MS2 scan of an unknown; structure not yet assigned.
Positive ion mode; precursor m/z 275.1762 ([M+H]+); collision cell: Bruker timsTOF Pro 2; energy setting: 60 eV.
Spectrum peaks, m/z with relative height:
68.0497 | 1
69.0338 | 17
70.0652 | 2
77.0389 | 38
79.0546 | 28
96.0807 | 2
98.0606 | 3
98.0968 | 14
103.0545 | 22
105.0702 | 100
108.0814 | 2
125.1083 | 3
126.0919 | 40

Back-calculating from [M+H]+, 275.1762 - 1.0073 yields a neutral mass of 274.1689 Da.
9 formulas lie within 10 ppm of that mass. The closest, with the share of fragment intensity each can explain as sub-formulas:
C9H22N8S +0.4 ppm, 70%
C13H23FN2O3 -1.3 ppm, 41%
C16H22N2O2 +2.9 ppm, 100%
C9H19FN8O +8.5 ppm, 92%
C13H26N2O2S -9.4 ppm, 41%
Assigned: C16H22N2O2; ppm error +2.9; rings + double bonds 7.
Can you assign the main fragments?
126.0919 C7H12NO+, loss of C9H11NO
105.0702 C8H9+, loss of C8H14N2O2
103.0545 C8H7+, loss of C8H16N2O2
79.0546 C6H7+, loss of C10H16N2O2
77.0389 C6H5+, loss of C10H18N2O2; phenyl
Structural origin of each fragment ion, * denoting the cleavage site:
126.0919 *C(C)CN1CCCC1=O
105.0702 *Cc1cccc(C)c1
103.0545 *Cc1cccc(C)c1
79.0546 *c1cccc(*)c1
The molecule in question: 2-(3-methylphenyl)-N-[1-(2-oxopyrrolidin-1-yl)propan-2-yl]acetamide (C16H22N2O2), SMILES Cc1cccc(CC(=O)NC(C)CN2CCCC2=O)c1.
